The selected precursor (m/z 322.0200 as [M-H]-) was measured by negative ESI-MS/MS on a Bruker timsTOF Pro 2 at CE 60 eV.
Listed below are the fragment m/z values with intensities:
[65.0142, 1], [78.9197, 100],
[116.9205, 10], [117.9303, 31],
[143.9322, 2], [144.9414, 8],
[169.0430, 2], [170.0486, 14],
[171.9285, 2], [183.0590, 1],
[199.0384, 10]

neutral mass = 323.0269
formula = C13H14BrN3O2
smiles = CCOc1ccc(NC(=O)c2[nH]ncc2Br)cc1C
